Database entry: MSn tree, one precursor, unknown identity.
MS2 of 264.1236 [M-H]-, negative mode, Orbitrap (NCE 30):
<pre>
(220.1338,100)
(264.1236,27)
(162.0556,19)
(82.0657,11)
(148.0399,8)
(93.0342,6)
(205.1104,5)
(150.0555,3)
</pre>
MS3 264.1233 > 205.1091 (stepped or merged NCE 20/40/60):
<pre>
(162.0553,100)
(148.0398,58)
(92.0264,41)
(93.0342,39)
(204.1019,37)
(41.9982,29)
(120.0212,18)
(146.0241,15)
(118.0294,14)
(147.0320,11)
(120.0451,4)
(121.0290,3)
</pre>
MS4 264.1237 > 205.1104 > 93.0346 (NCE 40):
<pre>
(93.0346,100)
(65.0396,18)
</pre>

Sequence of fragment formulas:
C14H18NO4- -(C2H3O2)-> C12H15NO2- -(C6H10NO)-> C6H5O-
Q: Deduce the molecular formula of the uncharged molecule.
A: C14H19NO4
Q: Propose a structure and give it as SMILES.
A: COc1ccc(C(=O)NC(CC(C)C)C(=O)O)cc1
